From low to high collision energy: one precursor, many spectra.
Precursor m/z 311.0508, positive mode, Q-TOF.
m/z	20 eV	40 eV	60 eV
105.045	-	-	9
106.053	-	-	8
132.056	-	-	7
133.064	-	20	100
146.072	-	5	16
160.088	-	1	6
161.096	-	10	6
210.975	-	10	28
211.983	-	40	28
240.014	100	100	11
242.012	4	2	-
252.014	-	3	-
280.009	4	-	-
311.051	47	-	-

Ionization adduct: [M+H]+. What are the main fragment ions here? 240.014 C9H11BrN3+; 211.983 C7H7BrN3+. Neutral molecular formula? C12H15BrN4O. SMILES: CCn1c(NC(=O)CNC)nc2ccc(Br)cc21.
